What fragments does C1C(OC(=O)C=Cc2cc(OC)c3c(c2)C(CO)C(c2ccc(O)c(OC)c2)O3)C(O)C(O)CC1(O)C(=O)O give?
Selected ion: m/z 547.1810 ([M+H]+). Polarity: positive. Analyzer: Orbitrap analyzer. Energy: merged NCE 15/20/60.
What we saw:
337.107, 100 = C20H17O5+ / 355.118, 92 = C20H19O6+ / 325.107, 65 = C19H17O5+ / 137.060, 26 = C8H9O2+ / 290.058, 19 = C18H10O4+ / 201.055, 19 = C12H9O3+ / 262.063, 18 = C17H10O3+ / 283.043, 14 / 305.081, 9 = C19H13O4+ / 277.086, 9 = C18H13O3+ / 187.039, 8 = C11H7O3+ / 234.067, 7 = C16H10O2+
